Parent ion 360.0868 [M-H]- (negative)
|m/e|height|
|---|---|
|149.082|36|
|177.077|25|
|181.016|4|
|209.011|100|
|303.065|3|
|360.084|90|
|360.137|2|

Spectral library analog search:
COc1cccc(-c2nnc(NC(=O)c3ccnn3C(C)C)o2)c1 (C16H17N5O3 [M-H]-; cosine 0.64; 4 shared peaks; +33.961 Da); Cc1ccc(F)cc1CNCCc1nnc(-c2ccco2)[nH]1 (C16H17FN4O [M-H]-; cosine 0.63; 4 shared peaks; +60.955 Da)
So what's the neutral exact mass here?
361.0942
Predicted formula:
C16H16ClN5O3
Inferred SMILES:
COc1ccc(Cl)cc1C(=O)Nc1nnc(-c2ccnn2C(C)C)o1
Instrument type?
Orbitrap ID-X
Collision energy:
NCE 20
